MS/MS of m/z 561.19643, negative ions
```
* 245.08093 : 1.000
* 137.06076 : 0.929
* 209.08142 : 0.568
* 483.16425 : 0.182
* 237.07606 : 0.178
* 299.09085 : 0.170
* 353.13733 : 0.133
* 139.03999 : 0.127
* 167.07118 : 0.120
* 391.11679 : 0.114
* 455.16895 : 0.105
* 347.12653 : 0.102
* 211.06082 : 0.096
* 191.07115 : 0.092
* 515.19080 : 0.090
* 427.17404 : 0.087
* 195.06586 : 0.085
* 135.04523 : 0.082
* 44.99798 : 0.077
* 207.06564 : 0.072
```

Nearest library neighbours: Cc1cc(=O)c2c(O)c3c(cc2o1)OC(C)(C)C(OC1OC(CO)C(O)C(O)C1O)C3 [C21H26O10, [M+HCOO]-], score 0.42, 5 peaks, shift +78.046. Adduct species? [M+HCOO]-. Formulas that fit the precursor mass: C24H30ClFN8S (-0.9 ppm), C21H33FN6O4S2 (-1.3 ppm), C19H33ClF3N6O3P (-2.0 ppm), C27H32O10 (-2.6 ppm), C29H26F6N2 (-3.5 ppm); 199 CHNOPSFCl formulas within 5 ppm. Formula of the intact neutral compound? C27H32O10. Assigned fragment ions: 483.16425 C26H27O9-, 353.13733 C21H21O5-, 299.09085 C17H15O5-, 245.08093 C14H13O4-, 237.07606 C12H13O5-, 209.08142 C11H13O4-, 139.03999 C7H7O3-, 137.06076 C8H9O2-. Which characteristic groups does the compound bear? ester, lactone, ketone, alcohol, methoxy, furan, epoxide. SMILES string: COC(=O)C(O)C1C2(C)CC3(O)C(C(=O)C2O)C24OC25CC(=O)OC(c2ccoc2)C5(C)CCC4C13C. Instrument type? Orbitrap ID-X. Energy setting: 30% (normalized).
